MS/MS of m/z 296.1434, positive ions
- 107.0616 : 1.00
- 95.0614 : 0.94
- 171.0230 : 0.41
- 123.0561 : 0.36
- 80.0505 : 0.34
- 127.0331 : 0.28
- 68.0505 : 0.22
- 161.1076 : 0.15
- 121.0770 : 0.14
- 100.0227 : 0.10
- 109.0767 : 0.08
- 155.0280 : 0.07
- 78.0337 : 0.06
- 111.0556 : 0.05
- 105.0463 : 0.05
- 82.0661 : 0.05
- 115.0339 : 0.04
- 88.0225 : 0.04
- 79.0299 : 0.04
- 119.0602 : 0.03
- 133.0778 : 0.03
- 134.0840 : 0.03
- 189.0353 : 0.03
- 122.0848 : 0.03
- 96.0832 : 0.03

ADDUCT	[M+H]+
CANDIDATE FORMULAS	C12H15F2N7 (+1.4 ppm), C14H21N3O2S (+2.3 ppm), C9H16F3N7O (-2.4 ppm), C12H23FNO4P (+4.2 ppm); 23 CHNOPSFCl formulas within 10 ppm
FORMULA	C14H21N3O2S
GROUPS	sulfonamide, imidazole
SMILES	O=S(=O)(c1cnc2n1CCC2)N(C1CCC1)C1CCC1
INSTRUMENT	Bruker timsTOF Pro 2
COLLISION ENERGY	60 eV
CCS	170.8
